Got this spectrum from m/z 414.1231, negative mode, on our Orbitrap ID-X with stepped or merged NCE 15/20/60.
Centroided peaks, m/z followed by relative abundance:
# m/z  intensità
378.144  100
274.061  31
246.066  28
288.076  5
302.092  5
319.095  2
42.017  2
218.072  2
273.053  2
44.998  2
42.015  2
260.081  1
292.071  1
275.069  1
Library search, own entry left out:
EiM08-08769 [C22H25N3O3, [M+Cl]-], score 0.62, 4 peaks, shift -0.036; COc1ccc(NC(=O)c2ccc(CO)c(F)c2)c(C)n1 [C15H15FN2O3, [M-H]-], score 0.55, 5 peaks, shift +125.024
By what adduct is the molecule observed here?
[M+Cl]-
Which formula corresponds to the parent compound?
C21H21N3O4
Composition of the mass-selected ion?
C21H21ClN3O4-
Chemical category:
Organoheterocyclic compounds > Diazanaphthalenes > Benzodiazines
In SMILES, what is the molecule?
C#Cc1cccc(Nc2ncnc3cc(OCCOC)c(OCCO)cc23)c1
